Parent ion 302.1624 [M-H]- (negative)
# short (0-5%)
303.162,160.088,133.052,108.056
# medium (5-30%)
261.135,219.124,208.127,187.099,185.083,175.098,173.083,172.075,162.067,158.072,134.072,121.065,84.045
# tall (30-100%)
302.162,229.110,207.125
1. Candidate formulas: C15H21N5O2 (+0.5 ppm), C15H29NOS2 (+2.0 ppm), C12H25ClF3N3 (+2.5 ppm), C14H25NO6 (+4.9 ppm), C9H23F2N5O4 (-7.0 ppm); 14 CHNOPSFCl formulas within 10 ppm
2. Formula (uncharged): C15H21N5O2
3. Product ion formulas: 261.135 C13H17N4O2-, 229.110 C12H13N4O-, 219.124 C11H15N4O-, 207.125 C10H15N4O-, 134.072 C7H8N3-
4. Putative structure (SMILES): COC1CC(c2nc(C3CC3)n[nH]2)N(Cc2cc(C)no2)C1
5. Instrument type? Bruker timsTOF Pro 2
6. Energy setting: stepped 20/40/60 eV
7. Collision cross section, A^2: 200.6
